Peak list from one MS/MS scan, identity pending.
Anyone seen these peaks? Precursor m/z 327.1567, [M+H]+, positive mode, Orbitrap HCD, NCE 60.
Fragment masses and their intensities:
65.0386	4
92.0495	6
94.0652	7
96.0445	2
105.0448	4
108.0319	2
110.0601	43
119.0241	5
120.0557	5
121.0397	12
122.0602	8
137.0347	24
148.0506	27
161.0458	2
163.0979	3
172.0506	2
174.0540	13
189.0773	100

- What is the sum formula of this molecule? C16H18N6O2
- Does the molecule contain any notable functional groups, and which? methoxy, urea, pyridine, pyrazole
- Best-matching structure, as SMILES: n1cc(NC(=O)NCc2cccnc2OC)cc2c(C)nn(C)c12
